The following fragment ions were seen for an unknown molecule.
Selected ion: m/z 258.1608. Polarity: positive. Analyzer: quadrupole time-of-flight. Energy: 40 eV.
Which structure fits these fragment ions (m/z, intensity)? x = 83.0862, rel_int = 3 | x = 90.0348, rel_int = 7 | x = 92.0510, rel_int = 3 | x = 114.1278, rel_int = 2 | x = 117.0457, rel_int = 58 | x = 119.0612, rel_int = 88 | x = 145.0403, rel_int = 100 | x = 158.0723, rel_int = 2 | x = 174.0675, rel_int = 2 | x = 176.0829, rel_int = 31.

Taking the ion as [M+H]+, the neutral mass is 258.1608 - 1.0073 = 257.1535 Da.
Candidates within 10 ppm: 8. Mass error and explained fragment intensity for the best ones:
C7H21ClFN7 +1.6 ppm, 35%
C15H19N3O +2.8 ppm, 99%
C8H16FN9 +8.8 ppm, 35%
Flag: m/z 145.0403 has no C8H16FN9-derived formula; C15H19N3O gives C8H5N2O+.
The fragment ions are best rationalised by C15H19N3O (delta +2.8 ppm, RDBE 8).
With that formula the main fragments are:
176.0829 C9H10N3O+, loss of C6H10
145.0403 C8H5N2O+, loss of C7H15N
119.0612 C7H7N2+, loss of C8H13NO
117.0457 C7H5N2+, loss of C8H15NO
92.0510 C6H6N+, loss of C9H14N2O
Best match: N-methyl-N-[1-(1-methylcyclopropyl)ethyl]-1H-1,3-benzodiazole-5-carboxamide (C15H19N3O), SMILES CC(N(C)C(=O)c1ccc2[nH]cnc2c1)C1(C)CC1
